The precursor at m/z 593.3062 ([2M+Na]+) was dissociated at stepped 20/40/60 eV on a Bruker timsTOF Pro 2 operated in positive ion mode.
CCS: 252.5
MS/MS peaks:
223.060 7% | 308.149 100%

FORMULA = C15H19N5O
SMILES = N(Cc1nncn1-c1ccccc1)C(=O)NCC1CCC1
